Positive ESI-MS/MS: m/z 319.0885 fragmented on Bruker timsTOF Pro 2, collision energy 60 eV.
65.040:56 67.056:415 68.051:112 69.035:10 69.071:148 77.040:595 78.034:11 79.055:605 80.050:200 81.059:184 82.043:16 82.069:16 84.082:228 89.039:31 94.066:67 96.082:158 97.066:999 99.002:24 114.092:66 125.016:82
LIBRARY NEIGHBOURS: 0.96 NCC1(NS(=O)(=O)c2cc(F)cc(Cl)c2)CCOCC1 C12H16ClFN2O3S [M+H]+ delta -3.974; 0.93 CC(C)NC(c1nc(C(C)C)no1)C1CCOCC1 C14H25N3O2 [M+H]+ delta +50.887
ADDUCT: [M+H]+
NEUTRAL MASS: 318.0805
CANDIDATE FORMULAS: C13H19ClN2O3S (+2.3 ppm), C18H16ClFO2 (-3.3 ppm), C9H18O12 (+4.4 ppm); 77 CHNOPSFCl formulas within 10 ppm
FORMULA: C13H19ClN2O3S
SMILES: Cc1cccc(Cl)c1S(=O)(=O)NC1(CN)CCOCC1
